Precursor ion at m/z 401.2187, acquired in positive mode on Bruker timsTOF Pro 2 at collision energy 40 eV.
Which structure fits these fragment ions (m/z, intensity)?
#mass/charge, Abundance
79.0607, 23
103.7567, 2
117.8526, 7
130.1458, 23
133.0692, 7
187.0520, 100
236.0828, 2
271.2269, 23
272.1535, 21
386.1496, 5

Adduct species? [M+H]+. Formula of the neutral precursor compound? C21H28N4O4. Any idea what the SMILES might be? C1C(NC(=O)c2ccccc2-c2nc(C)no2)CCN(C(=O)OC(C)(C)C)C1C.
